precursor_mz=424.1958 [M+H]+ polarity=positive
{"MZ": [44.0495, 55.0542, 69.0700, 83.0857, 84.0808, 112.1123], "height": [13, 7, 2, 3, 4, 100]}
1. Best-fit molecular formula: C20H24F3N5O2
2. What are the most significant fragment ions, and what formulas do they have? 112.1123 C7H14N+, 55.0542 C4H7+, 44.0495 C2H6N+
3. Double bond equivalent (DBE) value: 10
4. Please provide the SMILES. CC1CCCCN1CC(=O)Nc1ccc(F)c(NC(=O)c2cnn(C)c2C(F)F)c1
5. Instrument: Orbitrap ID-X
6. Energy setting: NCE 60
